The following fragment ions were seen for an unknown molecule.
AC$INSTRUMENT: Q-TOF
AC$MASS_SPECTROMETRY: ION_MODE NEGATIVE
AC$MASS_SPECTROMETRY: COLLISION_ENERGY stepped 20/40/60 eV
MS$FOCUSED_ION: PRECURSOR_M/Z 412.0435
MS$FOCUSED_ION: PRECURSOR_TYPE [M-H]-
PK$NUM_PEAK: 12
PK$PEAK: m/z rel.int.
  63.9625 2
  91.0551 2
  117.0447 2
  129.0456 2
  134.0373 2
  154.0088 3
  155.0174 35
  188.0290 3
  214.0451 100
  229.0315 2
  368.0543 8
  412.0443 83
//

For [M-H]- the neutral molecule weighs 412.0435 + 1.0073 = 413.0508.
Mass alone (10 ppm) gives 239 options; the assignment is C19H15N3O4S2, error +0.9 ppm, RDBE 14.
Breaking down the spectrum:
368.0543 C18H14N3O2S2-, loss of carbon dioxide (CO2)
214.0451 C11H8N3S-, loss of C8H6O4S
155.0174 C7H7O2S-, loss of C12H7N3O2S
The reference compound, Cc1ccc(C(=O)O)cc1S(=O)(=O)Nc1ccc(-c2cn3ccsc3n2)cc1, has the formula C19H15N3O4S2.
